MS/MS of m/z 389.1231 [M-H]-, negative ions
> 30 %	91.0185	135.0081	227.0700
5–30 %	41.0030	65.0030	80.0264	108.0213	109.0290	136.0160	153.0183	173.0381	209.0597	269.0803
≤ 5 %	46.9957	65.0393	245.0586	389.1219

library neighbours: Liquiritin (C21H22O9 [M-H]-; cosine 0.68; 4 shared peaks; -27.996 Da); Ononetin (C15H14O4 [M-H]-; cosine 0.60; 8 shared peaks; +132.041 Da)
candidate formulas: C14H23N4O7P (-0.2 ppm), C10H24Cl2N8O4 (+1.6 ppm), C16H30Cl2FO3P (+2.6 ppm), C20H22O8 (-2.8 ppm), C18H21F3O6 (+3.5 ppm); 71 CHNOPSFCl formulas within 5 ppm
formula: C20H22O8
fragments: 227.0700 C14H11O3-, 135.0081 C7H3O3-, 91.0185 C6H3O-
smiles: O=C(Cc1ccccc1)c1ccc(OC2OC(CO)C(O)C(O)C2O)cc1O
instrument: Orbitrap ID-X, MSn scans merged into one pseudo-MS2
collision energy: merged NCE 15/20/40/60
